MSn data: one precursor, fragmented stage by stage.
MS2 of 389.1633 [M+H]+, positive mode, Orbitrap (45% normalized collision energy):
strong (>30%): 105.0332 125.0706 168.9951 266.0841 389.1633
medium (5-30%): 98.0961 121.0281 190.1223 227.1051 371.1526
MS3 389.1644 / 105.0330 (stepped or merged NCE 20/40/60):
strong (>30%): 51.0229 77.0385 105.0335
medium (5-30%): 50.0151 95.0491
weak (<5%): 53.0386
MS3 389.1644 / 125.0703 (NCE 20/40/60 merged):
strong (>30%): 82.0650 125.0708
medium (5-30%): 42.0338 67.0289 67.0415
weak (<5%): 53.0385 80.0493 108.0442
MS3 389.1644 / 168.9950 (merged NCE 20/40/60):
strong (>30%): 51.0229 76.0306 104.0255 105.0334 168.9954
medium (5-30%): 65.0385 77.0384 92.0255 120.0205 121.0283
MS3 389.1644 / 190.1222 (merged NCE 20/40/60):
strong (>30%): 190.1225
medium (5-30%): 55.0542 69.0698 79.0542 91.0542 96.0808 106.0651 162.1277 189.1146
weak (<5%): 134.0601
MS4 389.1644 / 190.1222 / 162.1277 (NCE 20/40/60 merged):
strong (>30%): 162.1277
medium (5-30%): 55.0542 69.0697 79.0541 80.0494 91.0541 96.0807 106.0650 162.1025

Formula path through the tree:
C19H25N4O3S+, minus C12H20N4O2S gives C7H5O+
C19H25N4O3S+, minus C12H20N4 gives C7H5O3S+
FORMULA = C19H24N4O3S
SMILES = Cc1cc(C)nc(NC(=O)c2cccc(S(=O)(=O)N3CCCCCC3)c2)n1
NAME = 3-(azepan-1-ylsulfonyl)-N-(4,6-dimethylpyrimidin-2-yl)benzamide
